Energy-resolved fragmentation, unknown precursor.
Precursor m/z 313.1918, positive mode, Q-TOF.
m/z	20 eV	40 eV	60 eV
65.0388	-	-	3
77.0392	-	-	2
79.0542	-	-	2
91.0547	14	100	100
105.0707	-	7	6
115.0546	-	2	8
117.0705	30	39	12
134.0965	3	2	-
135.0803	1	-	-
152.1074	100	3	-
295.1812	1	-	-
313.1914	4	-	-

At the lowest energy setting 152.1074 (C9H14NO+) is the base peak; at the highest, 91.0547 (C7H7+) is.
Q: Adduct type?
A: [M+H]+
Q: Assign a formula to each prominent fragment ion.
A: 152.1074 C9H14NO+, 117.0705 C9H9+, 91.0547 C7H7+
Q: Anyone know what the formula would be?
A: C19H24N2O2
Q: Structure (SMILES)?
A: c1ccccc1CC(CO)NC(=O)NCCCc1ccccc1
